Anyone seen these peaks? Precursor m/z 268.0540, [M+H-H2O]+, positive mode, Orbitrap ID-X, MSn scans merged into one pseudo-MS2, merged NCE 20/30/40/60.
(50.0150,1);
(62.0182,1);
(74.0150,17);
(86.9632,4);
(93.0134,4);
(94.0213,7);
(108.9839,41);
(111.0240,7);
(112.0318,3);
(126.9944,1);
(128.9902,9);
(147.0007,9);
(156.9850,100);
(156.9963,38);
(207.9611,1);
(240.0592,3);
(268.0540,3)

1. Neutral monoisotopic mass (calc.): 285.0568
2. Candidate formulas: C8H10F3N3O5 (+0.1 ppm), C14H11N3O2S (+0.3 ppm), C9H14F2NO5P (-1.7 ppm), C13H13ClFNO3 (+1.7 ppm); 19 CHNOPSFCl formulas within 5 ppm
3. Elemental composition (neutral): C13H13ClFNO3
4. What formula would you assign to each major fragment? 156.9850 C7H3ClFO+, 108.9839 C6H2Cl+, 74.0150 C6H2+
5. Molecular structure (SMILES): O=C(O)C1CCCN(C(=O)c2cc(Cl)ccc2F)C1
